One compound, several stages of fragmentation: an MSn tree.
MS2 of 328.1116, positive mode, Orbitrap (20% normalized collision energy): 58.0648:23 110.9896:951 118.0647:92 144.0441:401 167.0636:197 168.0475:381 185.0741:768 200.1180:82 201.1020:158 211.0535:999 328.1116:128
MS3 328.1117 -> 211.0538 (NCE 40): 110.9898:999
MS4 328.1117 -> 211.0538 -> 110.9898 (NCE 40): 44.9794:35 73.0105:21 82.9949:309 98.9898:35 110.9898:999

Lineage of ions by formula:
C17H18N3O2S+ -(C8H7N)-> C9H11N2O2S+ -(C4H8N2O)-> C5H3OS+
Precursor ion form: [M+H]+. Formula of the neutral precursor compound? C17H17N3O2S. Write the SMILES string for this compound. c1ccc(C(=O)NCCCNC(=O)c2cc3ccccc3[nH]2)s1.
